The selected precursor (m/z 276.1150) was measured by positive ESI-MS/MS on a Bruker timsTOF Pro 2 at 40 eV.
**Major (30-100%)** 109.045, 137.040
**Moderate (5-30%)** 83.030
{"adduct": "[M+H]+", "formula": "C14H14FN3O2", "precursor_ion": "C14H15FN3O2+", "smiles": "Cc1cc(F)cc(C(=O)NCc2nnc(C3CC3)o2)c1"}
